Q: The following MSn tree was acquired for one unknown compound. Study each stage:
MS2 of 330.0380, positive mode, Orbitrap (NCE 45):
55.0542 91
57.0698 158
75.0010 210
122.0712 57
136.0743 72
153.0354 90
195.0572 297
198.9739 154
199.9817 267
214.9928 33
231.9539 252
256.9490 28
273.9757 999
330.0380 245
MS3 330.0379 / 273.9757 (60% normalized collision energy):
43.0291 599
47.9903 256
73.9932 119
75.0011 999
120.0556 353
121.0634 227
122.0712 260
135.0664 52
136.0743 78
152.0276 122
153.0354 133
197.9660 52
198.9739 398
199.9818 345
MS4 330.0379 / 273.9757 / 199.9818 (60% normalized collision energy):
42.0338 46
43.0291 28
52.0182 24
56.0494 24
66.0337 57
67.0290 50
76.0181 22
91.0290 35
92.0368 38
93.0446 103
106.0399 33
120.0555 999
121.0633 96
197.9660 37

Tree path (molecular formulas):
C11H17BrN5S+, minus C4H8 gives C7H9BrN5S+
adduct: [M+H]+
formula: C11H16BrN5S
smiles: Cc1c(Br)c(-c2nnc(NCC(C)C)s2)nn1C
name: N-[5-(4-bromo-1,5-dimethyl-1H-pyrazol-3-yl)-1,3,4-thiadiazol-2-yl]-N-isobutylamine
